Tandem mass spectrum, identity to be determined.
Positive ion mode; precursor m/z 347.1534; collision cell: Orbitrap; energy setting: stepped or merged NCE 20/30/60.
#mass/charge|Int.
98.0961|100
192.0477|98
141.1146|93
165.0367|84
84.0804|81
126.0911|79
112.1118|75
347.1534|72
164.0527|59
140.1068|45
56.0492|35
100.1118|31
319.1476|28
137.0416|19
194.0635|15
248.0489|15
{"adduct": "[M+H]+", "diagnostic_ions": "84.0804 = tetrahydropyridinium (piperidine type)", "formula": "C17H22N4O2S", "name": "3-[2-(4-methyl-1-piperidinyl)-2-oxoethyl]-5,6,7,8-tetrahydro[1]benzothieno[2,3-d][1,2,3]triazin-4(3H)-one", "smiles": "CC1CCN(C(=O)Cn2nnc3sc4c(c3c2=O)CCCC4)CC1"}
